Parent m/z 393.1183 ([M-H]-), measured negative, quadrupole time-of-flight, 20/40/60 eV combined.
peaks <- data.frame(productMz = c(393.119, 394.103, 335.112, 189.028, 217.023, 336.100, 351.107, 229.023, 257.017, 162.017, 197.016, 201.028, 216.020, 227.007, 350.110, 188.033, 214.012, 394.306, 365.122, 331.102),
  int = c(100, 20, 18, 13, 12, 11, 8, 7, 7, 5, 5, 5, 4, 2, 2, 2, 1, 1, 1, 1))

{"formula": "C18H17F3N4O3", "fragments": "335.112 C16H14F3N4O-, 217.023 C8H4F3N2O2-, 189.028 C7H4F3N2O-", "smiles": "Cc1ncc(C(=O)Nc2cc(C(F)(F)F)cc3c2OCC(=O)N3)c(C(C)C)n1"}
